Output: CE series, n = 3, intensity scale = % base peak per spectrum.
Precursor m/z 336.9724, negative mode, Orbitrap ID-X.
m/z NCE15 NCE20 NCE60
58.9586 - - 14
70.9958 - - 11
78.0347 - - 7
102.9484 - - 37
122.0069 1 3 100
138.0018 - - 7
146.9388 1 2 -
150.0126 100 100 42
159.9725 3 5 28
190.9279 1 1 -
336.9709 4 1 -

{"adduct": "[M-H]-", "fragments": "159.9725 C6H4Cl2N-; 150.0126 C6H4N3S-", "formula": "C13H8Cl2N4OS", "smiles": "O=C(Nc1ccc(Cl)c(Cl)c1)Nc1ccc2nnsc2c1", "name": "BTdCPU"}
